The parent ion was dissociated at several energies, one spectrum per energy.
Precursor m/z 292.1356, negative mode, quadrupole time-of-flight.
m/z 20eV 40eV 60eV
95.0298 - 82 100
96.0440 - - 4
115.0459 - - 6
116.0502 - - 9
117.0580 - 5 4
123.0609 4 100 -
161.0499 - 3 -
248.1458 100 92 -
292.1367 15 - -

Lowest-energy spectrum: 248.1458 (C15H19FNO-) on top. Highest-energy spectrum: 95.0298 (C6H4F-) on top.
1. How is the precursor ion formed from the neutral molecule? [M-H]-
2. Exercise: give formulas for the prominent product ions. 248.1458 C15H19FNO-, 123.0609 C8H8F-, 95.0298 C6H4F-
3. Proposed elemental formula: C16H20FNO3
4. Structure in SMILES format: CCc1ccc(F)cc1C(=O)N1CCCCC1CC(=O)O
